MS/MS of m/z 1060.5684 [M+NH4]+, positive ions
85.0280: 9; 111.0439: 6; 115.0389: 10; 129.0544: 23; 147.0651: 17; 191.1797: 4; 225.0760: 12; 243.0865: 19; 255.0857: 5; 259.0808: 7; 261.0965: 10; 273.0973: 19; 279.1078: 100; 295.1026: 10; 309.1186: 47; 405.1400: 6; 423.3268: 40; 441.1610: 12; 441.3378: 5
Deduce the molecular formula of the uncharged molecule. C52H82O21. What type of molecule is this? Lipids and lipid-like molecules > Prenol lipids > Terpene glycosides. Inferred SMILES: C1(OC(=O)C23CCC(=C)CC2C2=CCC4C5(C)CCC(OC6OC(CO)C(OC7OC(C)C(O)C(O)C7O)C(OC7OCC(O)C(O)C7O)C6O)C(C)(C)C5CCC4(C)C2(C)CC3)OC(CO)C(O)C(O)C1O. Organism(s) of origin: Euptelea polyandra. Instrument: Orbitrap ID-X. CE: NCE 15.
